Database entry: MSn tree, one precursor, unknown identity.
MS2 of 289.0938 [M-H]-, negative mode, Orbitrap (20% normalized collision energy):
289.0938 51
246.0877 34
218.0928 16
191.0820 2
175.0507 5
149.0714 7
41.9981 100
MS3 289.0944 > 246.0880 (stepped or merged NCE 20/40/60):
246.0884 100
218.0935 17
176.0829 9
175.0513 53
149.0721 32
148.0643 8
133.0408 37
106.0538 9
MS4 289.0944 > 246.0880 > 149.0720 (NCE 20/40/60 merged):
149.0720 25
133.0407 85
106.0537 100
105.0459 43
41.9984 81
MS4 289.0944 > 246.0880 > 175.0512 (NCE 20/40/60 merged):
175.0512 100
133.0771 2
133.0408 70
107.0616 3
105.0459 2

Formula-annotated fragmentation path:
C13H13N4O4- -(CHNO)-> C12H12N3O3- -(C4H3NO2)-> C8H9N2O-
C13H13N4O4- -(CHNO)-> C12H12N3O3- -(C3H5NO)-> C9H7N2O2-
FORMULA: C13H14N4O4
SMILES: CC(=O)Nc1ccc(NC(=O)CN2CC(=O)NC2=O)cc1
